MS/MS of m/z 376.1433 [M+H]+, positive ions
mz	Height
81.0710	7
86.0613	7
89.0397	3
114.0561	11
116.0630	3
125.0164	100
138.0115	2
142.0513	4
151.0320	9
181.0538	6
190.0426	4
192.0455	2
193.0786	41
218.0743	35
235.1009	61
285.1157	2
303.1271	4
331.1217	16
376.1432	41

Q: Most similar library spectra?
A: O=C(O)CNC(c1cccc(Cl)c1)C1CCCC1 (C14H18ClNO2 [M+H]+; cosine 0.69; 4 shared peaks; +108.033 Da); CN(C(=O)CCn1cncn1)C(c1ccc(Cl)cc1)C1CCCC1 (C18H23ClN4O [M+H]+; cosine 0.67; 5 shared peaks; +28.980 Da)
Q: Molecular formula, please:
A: C19H22ClN3O3
Q: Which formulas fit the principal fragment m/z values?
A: 331.1217 C18H20ClN2O2+, 235.1009 C13H16ClN2+, 193.0786 C12H14Cl+, 125.0164 C7H6Cl+, 114.0561 C5H8NO2+
Q: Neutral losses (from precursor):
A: CH3NO (formamide (or NH3 + CO)) to 331.1217
Q: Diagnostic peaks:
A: 125.0164 = chlorobenzyl
Q: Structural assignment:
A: n1oc(C2CCC(C(N)=O)O2)nc1C1(c2cccc(Cl)c2)CCCCC1
Q: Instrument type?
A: Bruker timsTOF Pro 2
Q: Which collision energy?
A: stepped 20/40/60 eV
Q: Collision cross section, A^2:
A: 184.0
